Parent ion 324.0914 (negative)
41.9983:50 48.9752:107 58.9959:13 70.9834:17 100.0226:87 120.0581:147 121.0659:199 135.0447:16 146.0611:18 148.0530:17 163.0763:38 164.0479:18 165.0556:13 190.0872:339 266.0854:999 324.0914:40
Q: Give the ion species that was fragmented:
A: [M-H]-
Q: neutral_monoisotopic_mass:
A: 325.0984
Q: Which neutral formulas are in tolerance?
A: C13H13F2N5O3 (+0.1 ppm), C15H19NO5S (+0.9 ppm), C15H17ClFN3O2 (-2.0 ppm), C17H16N3O2P (+2.0 ppm), C16H15N5OS (-3.2 ppm); 29 CHNOPSFCl formulas within 5 ppm
Q: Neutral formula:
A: C15H19NO5S
Q: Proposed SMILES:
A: Cc1cc(C(=O)N2CC[S+]([O-])CC2)cc(C)c1OCC(=O)O
Q: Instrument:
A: Orbitrap ID-X, MSn scans merged into one pseudo-MS2
Q: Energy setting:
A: NCE 15/20/40/60 merged
